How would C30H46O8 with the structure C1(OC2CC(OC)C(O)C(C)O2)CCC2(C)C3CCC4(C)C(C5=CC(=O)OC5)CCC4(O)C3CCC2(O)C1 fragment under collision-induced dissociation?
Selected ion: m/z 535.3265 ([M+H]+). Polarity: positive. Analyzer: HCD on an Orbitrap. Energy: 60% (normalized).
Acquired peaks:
59.0489 ... 0.187 C3H7O+, 67.0539 ... 0.262 C5H7+, 69.0332 ... 1.000 C4H5O+, 81.0697 ... 0.116 C6H9+, 95.0488 ... 0.473 C6H7O+, 105.0695 ... 0.316 C8H9+, 113.0593 ... 0.330 C6H9O2+
